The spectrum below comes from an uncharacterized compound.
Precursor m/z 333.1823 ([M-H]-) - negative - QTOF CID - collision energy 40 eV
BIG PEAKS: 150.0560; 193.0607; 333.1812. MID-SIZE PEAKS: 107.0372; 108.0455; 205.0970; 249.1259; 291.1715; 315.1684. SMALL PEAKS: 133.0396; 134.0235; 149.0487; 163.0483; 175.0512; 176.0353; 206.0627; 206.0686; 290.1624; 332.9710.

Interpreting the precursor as [M-H]- gives M = 333.1823 + 1.0073, i.e. 334.1896 Da.
formula_candidates=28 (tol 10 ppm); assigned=C18H26N2O4; error=+1.0 ppm; rdbe=7
Fragment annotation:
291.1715 C16H23N2O3-, loss of ketene (C2H2O)
249.1259 C13H17N2O3-, loss of C5H8O
193.0607 C9H9N2O3-, loss of C9H16O
150.0560 C8H8NO2-, loss of C10H17NO2
108.0455 C6H6NO-, loss of C12H19NO3
Fragment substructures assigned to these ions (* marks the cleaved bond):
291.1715 *Nc1ccc(O)c(C(=O)NCC(C)(C)C2(O)CCCC2)c1
249.1259 *C(C)(C)CNC(=O)c1cc(NC(C)=O)ccc1O
193.0607 *NC(=O)c1cc(NC(C)=O)ccc1O
150.0560 *c1cc(NC(C)=O)ccc1O
Name: 5-acetamido-2-hydroxy-N-[2-(1-hydroxycyclopentyl)-2-methylpropyl]benzamide; Formula: C18H26N2O4; SMILES: CC(=O)Nc1ccc(O)c(C(=O)NCC(C)(C)C2(O)CCCC2)c1
